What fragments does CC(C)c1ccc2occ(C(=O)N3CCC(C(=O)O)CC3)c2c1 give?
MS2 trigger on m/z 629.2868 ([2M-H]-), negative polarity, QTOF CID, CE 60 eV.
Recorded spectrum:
above 30% of base peak: 314.140; 270.151; 159.081
5-30%: 241.123
below 5%: 252.140; 242.156; 163.112
Ion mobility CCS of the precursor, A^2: 255.5
